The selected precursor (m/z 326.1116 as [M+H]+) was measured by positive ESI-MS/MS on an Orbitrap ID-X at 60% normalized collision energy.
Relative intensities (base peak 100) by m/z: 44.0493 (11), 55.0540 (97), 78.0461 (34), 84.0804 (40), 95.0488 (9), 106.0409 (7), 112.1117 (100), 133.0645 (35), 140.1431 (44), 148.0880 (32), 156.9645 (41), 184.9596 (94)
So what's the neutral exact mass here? 325.1041. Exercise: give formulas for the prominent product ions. 184.9596 C7H6BrO+; 156.9645 C6H6Br+; 140.1431 C9H18N+; 112.1117 C7H14N+; 55.0540 C4H7+. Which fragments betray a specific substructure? 84.0804 = tetrahydropyridinium (piperidine type). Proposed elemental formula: C16H24BrNO. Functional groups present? tertiary amine, benzene ring, piperidine, aryl bromide. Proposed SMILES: C1CCN(CCCCOc2ccccc2Br)C(C)C1.
